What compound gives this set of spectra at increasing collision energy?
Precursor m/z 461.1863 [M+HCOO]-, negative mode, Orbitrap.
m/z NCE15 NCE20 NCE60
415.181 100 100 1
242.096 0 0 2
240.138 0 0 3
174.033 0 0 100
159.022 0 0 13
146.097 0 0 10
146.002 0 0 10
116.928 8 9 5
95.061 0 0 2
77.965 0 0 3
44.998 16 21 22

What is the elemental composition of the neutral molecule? C21H28N4O3S. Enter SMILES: CCn1cnc(S(=O)(=O)N2CCC(C(=O)Nc3cccc4c3CCCC4)CC2)c1.
